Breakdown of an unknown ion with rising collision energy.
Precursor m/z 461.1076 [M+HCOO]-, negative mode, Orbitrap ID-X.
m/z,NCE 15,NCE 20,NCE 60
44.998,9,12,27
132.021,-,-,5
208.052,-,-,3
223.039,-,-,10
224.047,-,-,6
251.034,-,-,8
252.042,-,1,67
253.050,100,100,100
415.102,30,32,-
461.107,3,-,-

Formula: C21H20O9
What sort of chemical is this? Phenylpropanoids and polyketides > Isoflavonoids > Isoflavonoid O-glycosides
Canonical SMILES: O=c1c(-c2ccc(O)cc2)coc2cc(OC3OC(CO)C(O)C(O)C3O)ccc12
Title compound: Daidzin
